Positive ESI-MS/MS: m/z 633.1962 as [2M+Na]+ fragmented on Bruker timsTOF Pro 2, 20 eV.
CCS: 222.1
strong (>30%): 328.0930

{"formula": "C14H15F4NO2", "rdbe": "6"}
